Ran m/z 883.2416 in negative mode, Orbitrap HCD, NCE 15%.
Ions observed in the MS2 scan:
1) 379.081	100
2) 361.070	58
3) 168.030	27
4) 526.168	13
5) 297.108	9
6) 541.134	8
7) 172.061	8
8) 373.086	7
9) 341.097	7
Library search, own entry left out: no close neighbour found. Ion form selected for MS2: [M-H]-. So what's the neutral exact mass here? 884.2487. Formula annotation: C41H44N2O20. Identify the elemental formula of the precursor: C41H43N2O20-. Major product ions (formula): 379.081 C21H15O7-, 361.070 C21H13O6-. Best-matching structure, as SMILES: c1(OC)cccc2c1C(=O)c1c(O)c3c(c(O)c1C2=O)CC(O)(C(C)=O)CC3OC1CC(NC(=O)OCc2ccc(OC3OC(CO)C(O)C(O)C3O)c([N+](=O)[O-])c2)C(O)C(C)O1. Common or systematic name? Daun02.
